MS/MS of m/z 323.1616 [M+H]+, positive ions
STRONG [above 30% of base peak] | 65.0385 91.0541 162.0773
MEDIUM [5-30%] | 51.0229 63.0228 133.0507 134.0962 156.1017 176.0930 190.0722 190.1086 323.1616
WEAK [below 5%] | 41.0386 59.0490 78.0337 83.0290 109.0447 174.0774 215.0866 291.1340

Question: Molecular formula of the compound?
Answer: C17H18N6O
Question: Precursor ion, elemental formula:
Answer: C17H19N6O+
Question: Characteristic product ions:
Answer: 91.0541 = benzyl/tropylium
Question: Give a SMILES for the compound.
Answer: Cn1ncc2c(N3CCN(Cc4ccccc4)C(=O)C3)ncnc21
Question: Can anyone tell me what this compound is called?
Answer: 1-benzyl-4-{1-methyl-1H-pyrazolo[3,4-d]pyrimidin-4-yl}piperazin-2-one
Question: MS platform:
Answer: Orbitrap ID-X, MSn scans merged into one pseudo-MS2
Question: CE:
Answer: merged NCE 20/30/40/60
